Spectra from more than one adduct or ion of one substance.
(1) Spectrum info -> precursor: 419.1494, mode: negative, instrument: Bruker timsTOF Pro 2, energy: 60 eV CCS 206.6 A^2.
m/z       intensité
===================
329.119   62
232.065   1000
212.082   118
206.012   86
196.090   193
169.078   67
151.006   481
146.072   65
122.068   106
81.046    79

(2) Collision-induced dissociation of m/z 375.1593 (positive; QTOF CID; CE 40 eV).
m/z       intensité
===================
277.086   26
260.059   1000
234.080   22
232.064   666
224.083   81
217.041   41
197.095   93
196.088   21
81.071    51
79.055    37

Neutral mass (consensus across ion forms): 374.1512 from 419.1494 as [M+HCOO]-, 374.1520 from 375.1593 as [M+H]+
Candidate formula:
C19H23ClN4O2
Assigned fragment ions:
from the [M+HCOO]- precursor, 329.119 C17H18ClN4O-; 232.065 C12H11ClN3-; 212.082 C12H10N3O-; 196.090 C11H15ClN-; 151.006 C7H4ClN2-
What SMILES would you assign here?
Cc1cc(C)nc(Nc2ccc(Cl)c(C(=O)NCCC3CC(O)C3)c2)n1
